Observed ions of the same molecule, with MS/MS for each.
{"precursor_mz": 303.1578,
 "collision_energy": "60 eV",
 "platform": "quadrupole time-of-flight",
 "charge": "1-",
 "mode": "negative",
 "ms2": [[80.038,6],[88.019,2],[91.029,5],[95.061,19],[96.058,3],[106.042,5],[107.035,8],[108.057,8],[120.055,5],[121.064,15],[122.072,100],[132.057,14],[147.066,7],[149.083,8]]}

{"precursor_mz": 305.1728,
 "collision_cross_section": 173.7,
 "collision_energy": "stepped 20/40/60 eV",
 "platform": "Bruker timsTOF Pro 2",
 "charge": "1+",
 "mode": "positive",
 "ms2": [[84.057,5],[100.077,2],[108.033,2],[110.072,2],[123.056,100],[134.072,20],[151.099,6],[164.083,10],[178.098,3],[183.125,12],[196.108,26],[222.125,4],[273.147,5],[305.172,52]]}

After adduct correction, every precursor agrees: 304.1651 from 303.1578 as [M-H]-, 304.1655 from 305.1728 as [M+H]+.
Formula: C14H20N6O2
Fragments: from the [M+H]+ precursor, 196.108 C9H14N3O2+; 183.125 C8H15N4O+; 164.083 C8H10N3O+; 134.072 C7H8N3+; 123.056 C6H7N2O+
Smiles: CCc1cc(C(=O)N2CC(OC)CC2c2nc(C)n[nH]2)[nH]n1
